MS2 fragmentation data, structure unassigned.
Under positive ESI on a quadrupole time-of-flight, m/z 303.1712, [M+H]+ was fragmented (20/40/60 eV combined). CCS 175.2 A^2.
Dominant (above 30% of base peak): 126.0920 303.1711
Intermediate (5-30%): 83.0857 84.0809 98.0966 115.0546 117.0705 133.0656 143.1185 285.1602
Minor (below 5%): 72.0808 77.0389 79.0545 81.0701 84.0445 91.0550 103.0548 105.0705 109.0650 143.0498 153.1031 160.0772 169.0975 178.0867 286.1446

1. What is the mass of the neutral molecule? 302.1630
2. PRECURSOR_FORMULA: C17H23N2O3+
3. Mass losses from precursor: H2O (water) to 285.1602
4. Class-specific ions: 84.0809 = tetrahydropyridinium (piperidine type)
5. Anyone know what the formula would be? C17H22N2O3
6. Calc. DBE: 8
7. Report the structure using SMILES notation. c1cccc2c1CC(O)(C(=O)NC1CCC(=O)NC1(C)C)C2
